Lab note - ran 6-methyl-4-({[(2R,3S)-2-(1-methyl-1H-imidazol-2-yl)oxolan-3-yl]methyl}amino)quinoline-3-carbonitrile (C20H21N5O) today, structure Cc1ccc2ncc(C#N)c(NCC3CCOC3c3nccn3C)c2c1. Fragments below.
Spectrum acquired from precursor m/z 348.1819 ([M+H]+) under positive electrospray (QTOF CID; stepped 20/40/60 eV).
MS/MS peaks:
1) m/z 95.0608 (I 0.04)
2) m/z 107.0610 (I 0.08)
3) m/z 120.0685 (I 0.04)
4) m/z 121.0763 (I 0.05)
5) m/z 122.0844 (I 0.12)
6) m/z 123.0921 (I 0.16)
7) m/z 133.0764 (I 0.05)
8) m/z 135.0921 (I 0.18)
9) m/z 153.1028 (I 0.87)
10) m/z 154.0533 (I 0.13)
11) m/z 165.1029 (I 0.15)
12) m/z 180.0561 (I 0.04)
13) m/z 181.0642 (I 0.75)
14) m/z 195.0801 (I 0.06)
15) m/z 196.0876 (I 0.88)
16) m/z 348.1822 (I 1.00)
Collision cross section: 184.3
